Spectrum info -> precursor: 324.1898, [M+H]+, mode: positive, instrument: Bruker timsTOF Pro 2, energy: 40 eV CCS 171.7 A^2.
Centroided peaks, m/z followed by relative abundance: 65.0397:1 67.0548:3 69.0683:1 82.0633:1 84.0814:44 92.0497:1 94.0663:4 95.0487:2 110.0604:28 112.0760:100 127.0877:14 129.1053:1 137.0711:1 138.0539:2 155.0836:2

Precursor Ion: C14H25F3N3O2+
Fragments: 127.0877 C6H11N2O+, 112.0760 C6H10NO+, 110.0604 C6H8NO+, 84.0814 C5H10N+, 67.0548 C5H7+
Diagnostic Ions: 84.0814 = tetrahydropyridinium (piperidine type)
Formula: C14H24F3N3O2
Groups: amide; urea; piperidine; trifluoromethyl
Smiles: CC(C)(C)CC(NC(=O)N1CCC(C(N)=O)CC1)C(F)(F)F
